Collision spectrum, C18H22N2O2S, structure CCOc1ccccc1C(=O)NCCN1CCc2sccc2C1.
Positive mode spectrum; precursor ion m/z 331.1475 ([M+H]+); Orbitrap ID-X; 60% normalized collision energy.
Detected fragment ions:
- strong: 121.0280 [C7H5O2+]	120.0440 [C7H6NO+]	121.0644 [C8H9O+]	164.0703 [C9H10NO2+]	192.1017 [C11H14NO2+]	131.0488 [C9H7O+]
- medium: 163.0625 [C9H9NO2+]	149.0593 [C9H9O2+]	148.0753 [C9H10NO+]	93.0696 [C7H9+]	103.0538 [C8H7+]
- weak: 45.0334 [C2H5O+]	91.0540 [C7H7+]	44.0494 [C2H6N+]	65.0384 [C5H5+]	95.0490 [C6H7O+]	56.0491 [C3H6N+]	55.0176 [C3H3O+]	92.0490 [C6H6N+]	136.0753 [C8H10NO+]
